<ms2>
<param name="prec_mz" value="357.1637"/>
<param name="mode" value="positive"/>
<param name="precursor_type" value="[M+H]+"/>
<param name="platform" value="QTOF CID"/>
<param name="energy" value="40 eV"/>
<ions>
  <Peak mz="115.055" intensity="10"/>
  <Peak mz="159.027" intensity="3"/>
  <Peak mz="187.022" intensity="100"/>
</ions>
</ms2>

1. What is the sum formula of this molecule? C20H24N2O2S
2. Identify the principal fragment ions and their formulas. 187.022 C11H7OS+
3. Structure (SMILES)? CC(C)(C)C1NC(=O)CCC1NC(=O)c1ccc(-c2ccccc2)s1
